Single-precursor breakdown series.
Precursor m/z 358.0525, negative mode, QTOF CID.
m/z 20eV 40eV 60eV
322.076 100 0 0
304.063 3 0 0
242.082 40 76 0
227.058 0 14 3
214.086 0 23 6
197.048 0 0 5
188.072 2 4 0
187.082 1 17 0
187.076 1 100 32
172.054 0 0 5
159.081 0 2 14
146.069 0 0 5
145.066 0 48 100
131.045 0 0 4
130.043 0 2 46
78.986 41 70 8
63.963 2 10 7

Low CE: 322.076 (C15H16NO5S-) most intense. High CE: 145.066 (C10H9O-) most intense.
Q: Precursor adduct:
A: [M+Cl]-
Q: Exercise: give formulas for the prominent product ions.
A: 322.076 C15H16NO5S-; 242.082 C14H12NO3-; 227.058 C13H9NO3-; 214.086 C13H12NO2-; 187.076 C12H11O2-; 145.066 C10H9O-; 78.986 CH3O2S-; 63.963 O2S-
Q: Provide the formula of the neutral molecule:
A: C15H17NO5S
Q: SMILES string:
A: CCc1ccc2occ(C(=O)NC3CS(=O)(=O)CC3O)c2c1
Q: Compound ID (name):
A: 5-ethyl-N-[(3S,4S)-4-hydroxy-1,1-dioxo-1lambda6-thiolan-3-yl]-1-benzofuran-3-carboxamide
